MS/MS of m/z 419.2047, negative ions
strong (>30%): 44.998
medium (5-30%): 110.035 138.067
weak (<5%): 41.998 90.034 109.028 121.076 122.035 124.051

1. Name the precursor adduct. [M+HCOO]-
2. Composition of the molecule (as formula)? C18H26N6O3
3. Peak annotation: 138.067 C6H8N3O-; 110.035 C4H4N3O-
4. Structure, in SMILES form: CCOc1cc(NCC2CC(=O)N(CCOC)C2c2cnn(C)c2)ncn1
5. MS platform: Orbitrap ID-X
6. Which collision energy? NCE 60%
